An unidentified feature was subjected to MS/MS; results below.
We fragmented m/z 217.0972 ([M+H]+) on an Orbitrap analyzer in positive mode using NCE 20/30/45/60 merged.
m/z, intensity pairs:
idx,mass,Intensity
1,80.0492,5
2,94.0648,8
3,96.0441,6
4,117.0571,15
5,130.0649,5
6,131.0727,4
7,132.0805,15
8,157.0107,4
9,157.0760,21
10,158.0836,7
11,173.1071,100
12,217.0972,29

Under [M+H]+, neutral M equals 217.0972 - 1.0073 = 216.0899 Da.
Within 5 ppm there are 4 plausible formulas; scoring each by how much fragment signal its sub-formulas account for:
C12H12N2O2 +0.2 ppm, 98%
C9H16ClF3 +3.1 ppm, 0%
C7H13ClN6 +4.2 ppm, 7%
Evidence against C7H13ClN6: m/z 173.1071 is matched only by C11H13N2+ from C12H12N2O2.
Result: C12H12N2O2 explains the most MS/MS signal at +0.2 ppm, RDBE 8.
Product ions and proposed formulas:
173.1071 C11H13N2+, loss of carbon dioxide (CO2)
158.0836 C10H10N2+, loss of C2H3O2
157.0760 C10H9N2+, loss of C2H4O2
96.0441 C5H6NO+, loss of C7H7NO
94.0648 C6H8N+, loss of C6H5NO2
80.0492 C5H6N+, loss of C7H7NO2
Substructure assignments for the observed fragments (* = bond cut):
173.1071 *c1cc(C)n(-c2ccccn2)c1C
94.0648 *c1cc(C)n(*)c1C
80.0492 *c1ccccn1
Record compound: 2,5-dimethyl-1-(pyridin-2-yl)-1H-pyrrole-3-carboxylic acid [C12H12N2O2] Cc1cc(C(=O)O)c(C)n1-c1ccccn1
